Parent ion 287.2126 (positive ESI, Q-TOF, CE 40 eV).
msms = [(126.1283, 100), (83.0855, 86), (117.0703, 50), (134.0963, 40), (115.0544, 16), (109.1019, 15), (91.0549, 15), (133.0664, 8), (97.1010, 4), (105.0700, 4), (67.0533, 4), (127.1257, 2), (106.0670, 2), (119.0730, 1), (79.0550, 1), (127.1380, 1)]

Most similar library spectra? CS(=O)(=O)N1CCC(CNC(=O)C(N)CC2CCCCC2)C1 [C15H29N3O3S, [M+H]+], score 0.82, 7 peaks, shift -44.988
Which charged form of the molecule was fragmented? [M+H]+
Which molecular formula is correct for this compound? C18H26N2O
Diagnostic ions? 91.0549 = benzyl/tropylium
Annotated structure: NC(CC1CCCCC1)C(=O)NC1CC1c1ccccc1
